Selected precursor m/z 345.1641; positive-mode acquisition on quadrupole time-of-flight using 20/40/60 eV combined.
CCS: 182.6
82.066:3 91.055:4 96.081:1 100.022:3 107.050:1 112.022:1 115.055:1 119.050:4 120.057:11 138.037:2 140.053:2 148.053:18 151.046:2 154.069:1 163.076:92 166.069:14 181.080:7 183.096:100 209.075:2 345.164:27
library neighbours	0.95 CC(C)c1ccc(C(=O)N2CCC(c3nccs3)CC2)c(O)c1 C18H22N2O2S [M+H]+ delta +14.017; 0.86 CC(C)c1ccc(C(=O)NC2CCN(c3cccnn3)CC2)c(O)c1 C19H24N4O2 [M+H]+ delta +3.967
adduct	[M+H]+
formula	C19H24N2O2S
precursor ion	C19H25N2O2S+
name	2-[4-(5-methyl-1,3-thiazol-2-yl)piperidine-1-carbonyl]-5-(propan-2-yl)phenol
smiles	Cc1cnc(C2CCN(C(=O)c3ccc(C(C)C)cc3O)CC2)s1
